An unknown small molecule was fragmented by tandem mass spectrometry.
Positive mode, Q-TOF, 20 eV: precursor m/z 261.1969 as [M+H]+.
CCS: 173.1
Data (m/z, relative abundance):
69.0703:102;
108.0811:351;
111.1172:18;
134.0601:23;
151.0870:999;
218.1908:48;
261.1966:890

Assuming [M+H]+, what neutral mass results? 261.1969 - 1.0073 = 260.1896 Da.
For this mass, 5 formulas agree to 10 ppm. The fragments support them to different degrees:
C16H24N2O +2.9 ppm, 100%
C14H29O2P -3.4 ppm, 8%
C15H29ClO -4.1 ppm, 8%
C9H21FN8 +8.8 ppm, 31%
Peak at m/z 218.1908: consistent with C15H24N+ from C16H24N2O, impossible for C9H21FN8.
The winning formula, C16H24N2O, shows a +2.9 ppm deviation and RDBE 6.
Can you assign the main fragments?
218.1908 C15H24N+, loss of isocyanic acid (CHNO)
151.0870 C8H11N2O+, loss of C8H14
108.0811 C7H10N+, loss of C9H15NO
69.0703 C5H9+, loss of C11H16N2O
Identified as 3-[(3-cyclopentylpropyl)amino]-4-methylbenzamide (C16H24N2O); SMILES: Cc1ccc(C(N)=O)cc1NCCCC1CCCC1
